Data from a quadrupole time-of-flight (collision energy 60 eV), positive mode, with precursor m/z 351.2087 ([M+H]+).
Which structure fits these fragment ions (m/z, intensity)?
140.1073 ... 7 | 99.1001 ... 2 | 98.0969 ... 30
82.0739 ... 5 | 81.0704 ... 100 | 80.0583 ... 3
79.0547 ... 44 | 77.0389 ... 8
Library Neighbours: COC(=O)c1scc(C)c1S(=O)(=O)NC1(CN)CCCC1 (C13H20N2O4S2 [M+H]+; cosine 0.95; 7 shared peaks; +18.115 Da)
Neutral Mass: 350.2006
Formula: C19H27FN2O3
Diagnostic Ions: 77.0389 = phenyl
Name: N-[4-({5-fluoro-2-[(oxolan-2-yl)methoxy]phenyl}amino)cyclohexyl]acetamide
Smiles: CC(=O)NC1CCC(Nc2cc(F)ccc2OCC2CCCO2)CC1
